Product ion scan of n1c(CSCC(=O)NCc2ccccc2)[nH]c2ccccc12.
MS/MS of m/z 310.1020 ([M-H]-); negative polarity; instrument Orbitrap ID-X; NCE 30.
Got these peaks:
Strong: 161.017 [C8H5N2S-]
Medium: 180.048 [C9H10NOS-]; 276.113
Weak: 131.061 [C8H7N2-]; 179.040 [C9H9NOS-]; 310.101 [C17H16N3OS-]
